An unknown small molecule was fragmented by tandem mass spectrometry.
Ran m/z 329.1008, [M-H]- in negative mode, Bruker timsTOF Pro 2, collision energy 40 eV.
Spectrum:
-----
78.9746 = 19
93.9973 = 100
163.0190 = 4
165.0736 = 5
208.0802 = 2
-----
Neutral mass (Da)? 330.1072
Seeing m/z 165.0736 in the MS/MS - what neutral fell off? C4H8N2O3S
Formula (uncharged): C14H22N2O3S2
Unsaturation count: 5
Notes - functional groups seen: amide, sulfonamide, thiophene
Output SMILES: CS(=O)(=O)NCCNC(=O)C1(c2cccs2)CCCCC1
